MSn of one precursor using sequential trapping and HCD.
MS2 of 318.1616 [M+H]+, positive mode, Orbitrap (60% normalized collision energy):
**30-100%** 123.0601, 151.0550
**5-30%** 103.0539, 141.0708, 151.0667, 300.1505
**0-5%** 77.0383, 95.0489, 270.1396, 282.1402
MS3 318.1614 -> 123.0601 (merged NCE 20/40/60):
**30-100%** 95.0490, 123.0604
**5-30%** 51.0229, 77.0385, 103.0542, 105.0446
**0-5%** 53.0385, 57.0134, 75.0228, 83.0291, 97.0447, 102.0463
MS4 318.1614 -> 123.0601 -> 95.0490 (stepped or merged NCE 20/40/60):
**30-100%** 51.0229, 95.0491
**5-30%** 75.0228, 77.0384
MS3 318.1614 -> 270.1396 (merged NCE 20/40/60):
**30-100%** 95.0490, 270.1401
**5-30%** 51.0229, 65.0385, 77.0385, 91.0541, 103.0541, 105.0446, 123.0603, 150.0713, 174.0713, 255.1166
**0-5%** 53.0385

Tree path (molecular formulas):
C17H21FN3O2+ -(C9H13N3O2)-> C8H8F+
C17H21FN3O2+ -(CH4O2)-> C16H17FN3+
{"formula": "C17H20FN3O2", "smiles": "Cc1cc(C(=O)Nc2cc(C3CCOCC3)[nH]n2)cc(C)c1F"}
